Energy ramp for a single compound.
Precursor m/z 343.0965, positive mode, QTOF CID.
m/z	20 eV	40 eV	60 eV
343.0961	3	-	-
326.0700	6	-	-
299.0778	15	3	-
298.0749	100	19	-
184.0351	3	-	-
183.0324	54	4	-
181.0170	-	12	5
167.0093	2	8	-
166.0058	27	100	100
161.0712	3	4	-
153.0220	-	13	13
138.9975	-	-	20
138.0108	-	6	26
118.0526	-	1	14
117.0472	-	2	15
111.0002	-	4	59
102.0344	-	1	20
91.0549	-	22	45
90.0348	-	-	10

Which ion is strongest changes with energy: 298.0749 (C16H13ClN3O+) at the low end, 166.0058 (C8H5ClNO+) at the high end.
Adduct	[M+H]+
Fragments	298.0749 C16H13ClN3O+, 183.0324 C8H8ClN2O+, 181.0170 C8H6ClN2O+, 166.0058 C8H5ClNO+, 153.0220 C7H6ClN2+, 138.0108 C7H5ClN+, 118.0526 C7H6N2+, 111.0002 C6H4Cl+
Formula	C17H15ClN4O2
Smiles	NC(=O)c1cc(Cl)ccc1NCc1nnc(Cc2ccccc2)o1
